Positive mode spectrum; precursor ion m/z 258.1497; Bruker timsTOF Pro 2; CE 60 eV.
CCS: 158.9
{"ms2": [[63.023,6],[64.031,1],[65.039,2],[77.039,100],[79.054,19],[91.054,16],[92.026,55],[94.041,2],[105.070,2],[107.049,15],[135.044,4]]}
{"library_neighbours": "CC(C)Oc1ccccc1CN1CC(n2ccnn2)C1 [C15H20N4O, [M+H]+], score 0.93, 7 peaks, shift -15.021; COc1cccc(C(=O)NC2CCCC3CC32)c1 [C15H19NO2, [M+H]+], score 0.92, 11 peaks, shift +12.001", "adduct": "[M+H-H2O]+", "formula": "C16H21NO3", "rdbe": "7", "groups": "amide; methoxy; benzene ring", "smiles": "COc1cccc(C(=O)NCC2CC23CCOCC3)c1"}
